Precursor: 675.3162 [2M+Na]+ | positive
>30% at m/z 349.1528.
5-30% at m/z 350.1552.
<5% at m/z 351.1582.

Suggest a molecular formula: C19H22N2O3
In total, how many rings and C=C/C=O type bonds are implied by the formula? 10
Instrument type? Bruker timsTOF Pro 2
Energy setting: 20 eV
CCS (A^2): 258.5
